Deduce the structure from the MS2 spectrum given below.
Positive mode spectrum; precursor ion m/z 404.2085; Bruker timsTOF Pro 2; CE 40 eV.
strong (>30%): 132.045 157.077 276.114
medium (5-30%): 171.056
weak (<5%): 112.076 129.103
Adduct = [M+H]+
Formula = C23H25N5O2
Smiles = NC(=O)C1CCCN(Cc2ccccc2NC(=O)c2ccn(-c3ccccc3)n2)C1
Name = 1-{[2-(1-phenyl-1H-pyrazole-3-amido)phenyl]methyl}piperidine-3-carboxamide
